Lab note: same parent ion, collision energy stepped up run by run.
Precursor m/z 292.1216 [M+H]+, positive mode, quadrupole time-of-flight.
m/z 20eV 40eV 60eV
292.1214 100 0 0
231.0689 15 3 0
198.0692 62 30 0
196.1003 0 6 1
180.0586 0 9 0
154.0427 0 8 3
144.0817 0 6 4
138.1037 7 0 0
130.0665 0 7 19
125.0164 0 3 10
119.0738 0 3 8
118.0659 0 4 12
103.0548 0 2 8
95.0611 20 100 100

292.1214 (C15H19ClN3O+) dominates at low energy and 95.0611 (C5H7N2+) at high energy.
fragments: 231.0689 C13H12ClN2+; 198.0692 C10H13ClNO+; 130.0665 C9H8N+; 125.0164 C7H6Cl+; 118.0659 C8H8N+; 95.0611 C5H7N2+
formula: C15H18ClN3O
smiles: Cc1c[nH]nc1CN1CCOC(c2ccccc2Cl)C1
